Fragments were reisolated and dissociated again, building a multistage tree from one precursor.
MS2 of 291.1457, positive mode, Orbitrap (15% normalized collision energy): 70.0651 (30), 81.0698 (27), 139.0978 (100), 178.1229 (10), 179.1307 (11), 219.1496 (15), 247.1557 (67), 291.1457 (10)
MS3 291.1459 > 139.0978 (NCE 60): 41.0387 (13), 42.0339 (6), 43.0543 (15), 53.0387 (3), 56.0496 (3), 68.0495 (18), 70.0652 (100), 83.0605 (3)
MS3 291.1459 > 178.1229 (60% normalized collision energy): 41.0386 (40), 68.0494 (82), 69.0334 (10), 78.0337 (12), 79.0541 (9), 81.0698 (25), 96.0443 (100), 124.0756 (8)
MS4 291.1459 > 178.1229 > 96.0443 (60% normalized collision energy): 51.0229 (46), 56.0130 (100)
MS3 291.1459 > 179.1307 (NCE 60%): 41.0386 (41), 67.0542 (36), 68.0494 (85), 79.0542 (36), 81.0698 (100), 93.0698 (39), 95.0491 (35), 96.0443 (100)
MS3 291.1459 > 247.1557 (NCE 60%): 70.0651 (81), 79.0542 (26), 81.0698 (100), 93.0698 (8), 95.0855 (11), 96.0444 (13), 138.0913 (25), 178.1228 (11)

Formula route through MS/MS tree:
C14H19N4O3+ -(C8H8O3)-> C6H11N4+
C14H19N4O3+ -(C3H3N3O2)-> C11H16NO+ -(C6H10)-> C5H6NO+
C14H19N4O3+ -(C3H2N3O2)-> C11H17NO+
C14H19N4O3+ -(CO2)-> C13H19N4O+
- Adduct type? [M+H]+
- Deduce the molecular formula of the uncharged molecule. C14H18N4O3
- Structure, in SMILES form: O=C(O)c1cn(C2CCN(C(=O)C3CC=CCC3)C2)nn1
